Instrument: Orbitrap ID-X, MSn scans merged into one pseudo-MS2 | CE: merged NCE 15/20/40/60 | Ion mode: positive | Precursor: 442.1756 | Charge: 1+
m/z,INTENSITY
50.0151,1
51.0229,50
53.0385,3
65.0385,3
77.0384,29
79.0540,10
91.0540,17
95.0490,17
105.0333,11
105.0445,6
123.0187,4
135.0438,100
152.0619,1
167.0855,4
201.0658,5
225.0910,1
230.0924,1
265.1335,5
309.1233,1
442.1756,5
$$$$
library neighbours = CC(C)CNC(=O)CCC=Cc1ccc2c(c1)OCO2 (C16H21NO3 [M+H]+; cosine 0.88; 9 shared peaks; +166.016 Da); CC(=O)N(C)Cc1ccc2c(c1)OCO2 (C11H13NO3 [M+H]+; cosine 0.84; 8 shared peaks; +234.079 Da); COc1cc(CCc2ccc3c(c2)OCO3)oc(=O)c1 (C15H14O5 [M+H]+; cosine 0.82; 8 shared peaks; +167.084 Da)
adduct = [M+H]+
candidate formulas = C21H24ClN7O2 (+0.7 ppm), C26H23N3O4 (-1.2 ppm), C19H37ClNO2PS2 (-2.0 ppm), C12H29F2N5O8S (-4.9 ppm); 94 CHNOPSFCl formulas within 5 ppm
formula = C26H23N3O4
fragments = 265.1335 C17H17N2O+; 201.0658 C11H9N2O2+; 135.0438 C8H7O2+; 105.0333 C7H5O+; 95.0490 C6H7O+; 91.0540 C7H7+; 79.0540 C6H7+; 77.0384 C6H5+
diagnostic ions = 135.0438 = methylenedioxybenzyl or methoxybenzoyl; 91.0540 = benzyl/tropylium; 77.0384 = phenyl
smiles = O=C(NCc1ccc2c(c1)OCO2)c1cn(Cc2ccccc2)nc1OCc1ccccc1
